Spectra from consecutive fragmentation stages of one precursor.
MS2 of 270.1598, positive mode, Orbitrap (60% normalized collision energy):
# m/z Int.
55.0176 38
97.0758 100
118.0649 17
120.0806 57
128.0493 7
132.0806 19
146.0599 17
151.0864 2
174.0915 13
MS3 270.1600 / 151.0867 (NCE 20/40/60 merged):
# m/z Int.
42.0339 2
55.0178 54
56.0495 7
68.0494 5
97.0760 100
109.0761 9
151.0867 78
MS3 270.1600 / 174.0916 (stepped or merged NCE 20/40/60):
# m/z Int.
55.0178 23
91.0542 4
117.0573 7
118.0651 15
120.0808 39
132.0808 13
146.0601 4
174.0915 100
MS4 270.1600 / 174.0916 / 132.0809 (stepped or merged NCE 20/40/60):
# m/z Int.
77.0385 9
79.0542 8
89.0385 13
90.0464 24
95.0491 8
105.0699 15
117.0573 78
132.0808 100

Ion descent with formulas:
C16H20N3O+, minus C8H9N gives C8H11N2O+
C16H20N3O+, minus C5H8N2 gives C11H12NO+, minus C2H2O gives C9H10N+
Name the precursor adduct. [M+H]+. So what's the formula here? C16H19N3O. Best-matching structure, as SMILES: c12ccccc1N(C(=O)CCn1nc(C)cc1C)CC2.
